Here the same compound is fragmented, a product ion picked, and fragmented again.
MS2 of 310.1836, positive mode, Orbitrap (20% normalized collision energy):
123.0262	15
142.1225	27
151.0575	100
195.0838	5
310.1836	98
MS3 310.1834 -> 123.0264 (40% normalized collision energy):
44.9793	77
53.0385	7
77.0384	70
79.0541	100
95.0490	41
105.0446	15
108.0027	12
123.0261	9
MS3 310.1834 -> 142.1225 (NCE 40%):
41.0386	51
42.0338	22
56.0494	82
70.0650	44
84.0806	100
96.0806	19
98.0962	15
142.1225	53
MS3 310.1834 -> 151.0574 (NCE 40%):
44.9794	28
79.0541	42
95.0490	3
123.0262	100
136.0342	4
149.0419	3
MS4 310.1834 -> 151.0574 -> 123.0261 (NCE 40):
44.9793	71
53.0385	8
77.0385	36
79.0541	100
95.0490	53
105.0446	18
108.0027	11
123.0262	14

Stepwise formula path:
C17H28NO2S+ -(C10H21NO2)-> C7H7S+
C17H28NO2S+ -(C9H12OS)-> C8H16NO+
C17H28NO2S+ -(C8H17NO2)-> C9H11S+ -(C2H4)-> C7H7S+
ADDUCT: [M+H]+
FORMULA: C17H27NO2S
SMILES: Cc1ccc(SCCOCCN2CC(C)OC(C)C2)cc1
